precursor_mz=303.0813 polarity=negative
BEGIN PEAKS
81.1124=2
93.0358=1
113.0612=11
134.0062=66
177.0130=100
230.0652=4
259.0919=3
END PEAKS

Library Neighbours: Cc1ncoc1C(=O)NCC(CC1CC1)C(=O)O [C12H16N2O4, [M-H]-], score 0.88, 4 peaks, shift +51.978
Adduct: [M-H]-
Formula: C15H16N2O3S
Smiles: O=C(NCC(CC1CC1)C(=O)O)c1cnc2ccsc2c1
Instrument: Bruker timsTOF Pro 2
Collision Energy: 40 eV
Ccs: 176.7
